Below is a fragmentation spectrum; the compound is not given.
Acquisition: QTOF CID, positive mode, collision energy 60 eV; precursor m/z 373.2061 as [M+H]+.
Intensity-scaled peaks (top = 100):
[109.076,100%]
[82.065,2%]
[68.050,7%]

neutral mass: 372.1984
precursor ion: C20H29N4OS+
fragments: 109.076 C6H9N2+, 68.050 C4H6N+
formula: C20H28N4OS
rdbe: 9
groups: amide; tertiary amine; piperidine; thiophene; pyrazole
smiles: CC(=O)N(Cc1ccsc1)C1CC12CCN(Cc1cn(C)nc1C)CC2
